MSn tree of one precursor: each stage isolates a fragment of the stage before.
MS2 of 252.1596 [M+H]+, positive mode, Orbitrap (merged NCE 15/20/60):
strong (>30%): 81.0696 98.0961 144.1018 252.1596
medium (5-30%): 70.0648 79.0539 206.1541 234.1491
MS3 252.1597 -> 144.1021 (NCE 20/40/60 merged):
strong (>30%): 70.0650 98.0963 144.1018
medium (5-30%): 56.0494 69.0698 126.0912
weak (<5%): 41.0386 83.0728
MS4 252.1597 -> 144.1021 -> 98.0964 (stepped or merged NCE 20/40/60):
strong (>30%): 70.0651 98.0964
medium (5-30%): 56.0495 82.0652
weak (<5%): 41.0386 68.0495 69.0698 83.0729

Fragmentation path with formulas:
C14H22NO3+ -(C7H8O)-> C7H14NO2+ -(CH2O2)-> C6H12N+
{"formula": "C14H21NO3", "smiles": "CC1(C(=O)O)CCCN(C(=O)C2CC=CCC2)C1"}
